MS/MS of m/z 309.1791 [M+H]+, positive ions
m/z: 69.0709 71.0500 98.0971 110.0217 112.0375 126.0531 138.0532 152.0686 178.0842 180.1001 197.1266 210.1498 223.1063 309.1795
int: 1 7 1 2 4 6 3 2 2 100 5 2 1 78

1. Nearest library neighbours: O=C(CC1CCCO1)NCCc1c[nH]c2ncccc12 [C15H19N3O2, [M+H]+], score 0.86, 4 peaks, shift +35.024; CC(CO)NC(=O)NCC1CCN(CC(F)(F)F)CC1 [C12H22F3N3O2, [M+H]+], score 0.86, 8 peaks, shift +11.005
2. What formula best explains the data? C14H23F3N2O2
3. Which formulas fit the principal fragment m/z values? 180.1001 C8H13F3N+; 126.0531 C4H7F3N+; 71.0500 C4H7O+
4. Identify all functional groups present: amide; tertiary amine; piperidine; trifluoromethyl
5. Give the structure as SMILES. O1CCCC1CC(=O)NCC1CCN(CC(F)(F)F)CC1
6. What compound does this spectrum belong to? 2-(oxolan-2-yl)-N-{[1-(2,2,2-trifluoroethyl)piperidin-4-yl]methyl}acetamide
7. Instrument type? Bruker timsTOF Pro 2
8. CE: stepped 20/40/60 eV
9. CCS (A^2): 168.0
